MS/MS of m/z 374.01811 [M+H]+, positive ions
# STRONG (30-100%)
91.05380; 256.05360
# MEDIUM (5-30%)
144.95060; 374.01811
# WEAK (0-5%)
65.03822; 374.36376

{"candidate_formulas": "C16H12N3O2PS2 (-0.1 ppm), C17H12ClN3OS2 (-0.5 ppm), C18H7F3NO3P (-2.0 ppm), C8H18Cl2FN3O4S2 (+2.3 ppm); 83 CHNOPSFCl formulas within 5 ppm", "formula": "C17H12ClN3OS2", "fragments": "256.05360 C13H10N3OS+; 144.95060 C5H2ClOS+; 91.05380 C7H7+", "diagnostic_ions": "91.05380 = benzyl/tropylium", "smiles": "N#Cc1c(NCc2ccccc2)sc(C(=O)c2ccc(Cl)s2)c1N", "instrument": "Orbitrap ID-X", "collision_energy": "NCE 20/30/60 merged"}
